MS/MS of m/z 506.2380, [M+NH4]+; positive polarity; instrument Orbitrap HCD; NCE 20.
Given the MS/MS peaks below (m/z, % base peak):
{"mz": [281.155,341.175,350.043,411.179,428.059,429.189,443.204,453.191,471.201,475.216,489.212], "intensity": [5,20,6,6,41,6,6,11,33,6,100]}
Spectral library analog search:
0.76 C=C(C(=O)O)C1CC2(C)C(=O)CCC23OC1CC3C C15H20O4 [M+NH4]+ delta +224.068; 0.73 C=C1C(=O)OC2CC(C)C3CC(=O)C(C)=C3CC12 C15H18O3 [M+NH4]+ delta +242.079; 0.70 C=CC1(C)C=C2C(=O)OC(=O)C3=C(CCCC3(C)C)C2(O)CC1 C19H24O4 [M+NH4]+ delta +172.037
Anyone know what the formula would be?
C26H32O9
Write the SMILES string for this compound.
C=C1CC2(O)C3(C)CCC(=O)C(C)(C)C3=C(O)C(=O)C2(C)C2C(=O)OC(C)(C(=O)OC)C(=O)C12C
Library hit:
Terretonin
Name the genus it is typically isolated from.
Aspergillus
